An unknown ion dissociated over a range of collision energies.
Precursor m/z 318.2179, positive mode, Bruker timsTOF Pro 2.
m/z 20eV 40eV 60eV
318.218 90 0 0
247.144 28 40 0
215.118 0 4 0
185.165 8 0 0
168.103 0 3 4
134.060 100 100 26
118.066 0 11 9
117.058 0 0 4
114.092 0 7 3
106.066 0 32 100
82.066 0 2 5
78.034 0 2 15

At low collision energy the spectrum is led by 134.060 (C8H8NO+); at high energy, 106.066 (C7H8N+) takes over.
Adduct: [M+H]+
Fragments: 247.144 C14H19N2O2+; 134.060 C8H8NO+; 118.066 C8H8N+; 106.066 C7H8N+; 78.034 C5H4N+
Formula: C18H27N3O2
Smiles: COC1CC(CN2CCCC2)N(C(=O)CCc2ccccn2)C1
